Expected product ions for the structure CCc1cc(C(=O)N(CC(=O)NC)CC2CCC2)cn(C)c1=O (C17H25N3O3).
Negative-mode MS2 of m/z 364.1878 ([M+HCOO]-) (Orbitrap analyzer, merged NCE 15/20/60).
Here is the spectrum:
44.998 | 999
112.027 | 69 C4H4N2O2-
135.068 | 22 C8H9NO-
181.098 | 178 C9H13N2O2-
192.090 | 111 C10H12N2O2-
204.139 | 42
261.161 | 312 C15H21N2O2-
318.182 | 377 C17H24N3O3-
